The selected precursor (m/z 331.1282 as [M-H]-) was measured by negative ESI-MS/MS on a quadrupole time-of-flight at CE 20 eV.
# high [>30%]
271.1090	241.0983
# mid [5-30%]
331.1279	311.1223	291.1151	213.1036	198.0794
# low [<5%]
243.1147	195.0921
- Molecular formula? C15H19F3N2O3
- SMILES: COCc1cccc(NC(=O)C2COCCN2CC(F)(F)F)c1
